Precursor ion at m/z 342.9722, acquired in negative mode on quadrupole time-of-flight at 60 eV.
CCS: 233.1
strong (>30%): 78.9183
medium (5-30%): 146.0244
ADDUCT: [M-H]-
NEUTRAL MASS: 343.9797
FORMULA: C15H9BrN2O3
RDBE: 12
SMILES: O=C(O)c1ccccc1-c1nnc(-c2ccc(Br)cc2)o1
